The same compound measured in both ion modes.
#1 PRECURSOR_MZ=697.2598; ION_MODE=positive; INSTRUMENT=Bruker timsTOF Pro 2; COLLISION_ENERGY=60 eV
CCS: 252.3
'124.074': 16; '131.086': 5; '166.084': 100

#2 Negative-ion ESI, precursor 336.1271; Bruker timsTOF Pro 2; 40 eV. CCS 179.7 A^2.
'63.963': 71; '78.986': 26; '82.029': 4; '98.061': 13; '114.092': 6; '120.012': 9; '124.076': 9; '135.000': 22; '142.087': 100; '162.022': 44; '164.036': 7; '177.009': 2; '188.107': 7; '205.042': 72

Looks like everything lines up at 337.1353 from 697.2598 as [2M+Na]+; 337.1344 from 336.1271 as [M-H]- neutral.
formula: C17H23NO4S
fragments: from the [2M+Na]+ precursor, 166.084 C7H13NNaO2+; 131.086 C10H11+; 124.074 C5H11NNaO+
name: N-[(oxolan-2-yl)methyl]-2-(1,2,3,4-tetrahydronaphthalene-1-sulfonyl)acetamide
smiles: O=C(CS(=O)(=O)C1CCCc2ccccc21)NCC1CCCO1
